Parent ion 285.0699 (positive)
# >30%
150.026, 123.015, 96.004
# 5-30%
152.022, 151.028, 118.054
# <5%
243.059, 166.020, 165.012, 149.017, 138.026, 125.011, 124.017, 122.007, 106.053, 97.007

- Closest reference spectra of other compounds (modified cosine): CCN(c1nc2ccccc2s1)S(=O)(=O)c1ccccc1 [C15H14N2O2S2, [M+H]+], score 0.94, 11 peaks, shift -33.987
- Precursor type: [M+H]+
- Candidate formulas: C15H12N2O2S (+2.4 ppm), C12H16ClF3S (+4.5 ppm), C8H15ClFN4O2P (+7.4 ppm), C8H12F3N4O2P (-8.4 ppm); 45 CHNOPSFCl formulas within 10 ppm
- Elemental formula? C15H12N2O2S
- What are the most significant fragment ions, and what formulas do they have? 150.026 C7H6N2S+; 138.026 C6H6N2S+; 123.015 C6H5NS+
- Compound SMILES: CC(=O)Nc1nc2ccc(Oc3ccccc3)cc2s1
- Instrument: Bruker timsTOF Pro 2
- Energy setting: 60 eV
- CCS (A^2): 167.1
